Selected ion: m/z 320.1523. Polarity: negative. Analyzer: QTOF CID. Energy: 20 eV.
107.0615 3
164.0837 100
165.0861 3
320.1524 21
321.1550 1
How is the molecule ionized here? [M-H]-
Determine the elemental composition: C18H19N5O
Assign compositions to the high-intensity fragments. 164.0837 C8H10N3O-
Name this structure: 5-cyclopropyl-N-methyl-N-[(5-phenyl-1H-pyrazol-3-yl)methyl]-1H-pyrazole-3-carboxamide
In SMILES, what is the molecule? CN(Cc1cc(-c2ccccc2)[nH]n1)C(=O)c1cc(C2CC2)[nH]n1
